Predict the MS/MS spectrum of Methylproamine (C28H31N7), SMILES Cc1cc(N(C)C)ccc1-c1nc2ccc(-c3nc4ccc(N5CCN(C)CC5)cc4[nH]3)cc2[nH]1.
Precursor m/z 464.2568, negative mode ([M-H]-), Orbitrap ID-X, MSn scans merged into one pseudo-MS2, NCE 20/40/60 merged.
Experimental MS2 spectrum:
364.142 8 C22H16N6-
377.150 12 C23H17N6-
389.150 16
393.182 3 C24H21N6-
405.181 4 C25H21N6-
448.224 77 C27H26N7-
449.231 3 C27H27N7-
464.255 100 C28H30N7-
